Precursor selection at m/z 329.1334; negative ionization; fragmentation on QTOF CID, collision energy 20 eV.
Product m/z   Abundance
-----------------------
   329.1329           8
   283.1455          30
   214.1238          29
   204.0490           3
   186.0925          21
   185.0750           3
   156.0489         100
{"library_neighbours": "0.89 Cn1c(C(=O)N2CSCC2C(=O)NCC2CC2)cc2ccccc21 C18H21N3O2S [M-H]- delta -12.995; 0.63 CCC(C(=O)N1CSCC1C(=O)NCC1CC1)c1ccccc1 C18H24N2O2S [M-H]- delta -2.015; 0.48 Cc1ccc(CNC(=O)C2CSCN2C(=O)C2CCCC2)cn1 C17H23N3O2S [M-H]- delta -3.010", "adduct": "[M-H]-", "formula": "C18H22N2O2S", "precursor_ion": "C18H21N2O2S-", "groups": "amide; thioether; benzene ring", "smiles": "c1ccccc1C1CC1C(=O)N1CSCC1C(=O)NCC1CC1", "name": "N-(cyclopropylmethyl)-3-(2-phenylcyclopropanecarbonyl)-1,3-thiazolidine-4-carboxamide"}
